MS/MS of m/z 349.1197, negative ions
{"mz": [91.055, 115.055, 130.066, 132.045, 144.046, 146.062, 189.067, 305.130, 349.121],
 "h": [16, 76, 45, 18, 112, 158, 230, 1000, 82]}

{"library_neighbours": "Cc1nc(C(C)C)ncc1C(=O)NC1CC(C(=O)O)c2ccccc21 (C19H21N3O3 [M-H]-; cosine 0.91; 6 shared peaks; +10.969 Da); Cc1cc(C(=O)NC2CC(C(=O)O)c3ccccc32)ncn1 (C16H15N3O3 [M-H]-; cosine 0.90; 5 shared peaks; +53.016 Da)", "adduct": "[M-H]-", "candidate_formulas": "C20H18N2O4 (+0.9 ppm), C13H20F6N2S (+5.2 ppm), C11H17F3N8S (+5.9 ppm); 88 CHNOPSFCl formulas within 10 ppm", "formula": "C20H18N2O4", "fragments": "305.130 C19H17N2O2-; 189.067 C10H9N2O2-; 146.062 C9H8NO-; 144.046 C9H6NO-; 115.055 C9H7-", "neutral_losses": "CO2 (carbon dioxide) to 305.130", "rdbe": "13", "smiles": "C1(NC(=O)CN2Cc3ccccc3C2=O)CC(C(=O)O)c2ccccc21", "instrument": "Bruker timsTOF Pro 2", "collision_energy": "stepped 20/40/60 eV", "ccs": "180.9"}
